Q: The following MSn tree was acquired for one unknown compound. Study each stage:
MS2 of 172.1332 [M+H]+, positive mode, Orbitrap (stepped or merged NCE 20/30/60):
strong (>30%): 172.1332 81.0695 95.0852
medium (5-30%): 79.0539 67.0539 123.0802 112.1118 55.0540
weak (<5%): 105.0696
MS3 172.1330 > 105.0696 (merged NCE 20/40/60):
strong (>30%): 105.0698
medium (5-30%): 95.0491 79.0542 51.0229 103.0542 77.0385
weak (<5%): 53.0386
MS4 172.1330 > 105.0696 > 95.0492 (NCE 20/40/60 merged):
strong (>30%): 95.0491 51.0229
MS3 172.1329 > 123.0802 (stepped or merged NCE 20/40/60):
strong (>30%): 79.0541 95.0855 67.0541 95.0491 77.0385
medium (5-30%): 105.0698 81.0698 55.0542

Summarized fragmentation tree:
C9H18NO2+ -(CH9NO2)-> C8H9+
C9H18NO2+ -(CH7NO)-> C8H11O+
Question: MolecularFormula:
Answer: C9H17NO2
Question: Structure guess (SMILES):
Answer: CNC1(CC(=O)O)CCCCC1
